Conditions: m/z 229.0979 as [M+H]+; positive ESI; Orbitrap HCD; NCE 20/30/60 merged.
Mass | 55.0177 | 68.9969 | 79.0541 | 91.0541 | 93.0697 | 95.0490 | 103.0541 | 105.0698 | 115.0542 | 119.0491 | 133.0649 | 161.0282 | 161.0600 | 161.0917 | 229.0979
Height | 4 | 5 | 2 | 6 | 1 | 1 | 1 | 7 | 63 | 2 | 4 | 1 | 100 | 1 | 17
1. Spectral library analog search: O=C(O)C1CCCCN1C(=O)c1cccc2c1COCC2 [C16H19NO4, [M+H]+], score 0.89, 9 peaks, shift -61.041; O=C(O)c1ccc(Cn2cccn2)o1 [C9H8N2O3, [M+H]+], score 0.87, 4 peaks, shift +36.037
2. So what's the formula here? C13H12N2O2
3. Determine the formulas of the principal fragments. 161.0600 C10H9O2+, 115.0542 C9H7+, 105.0698 C8H9+, 91.0541 C7H7+, 68.9969 C3HO2+
4. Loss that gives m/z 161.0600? C3H4N2
5. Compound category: Phenylpropanoids and polyketides > Cinnamic acids and derivatives > Cinnamic acids
6. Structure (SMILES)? O=C(O)C=Cc1ccc(Cn2ccnc2)cc1
7. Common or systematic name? ozagrel
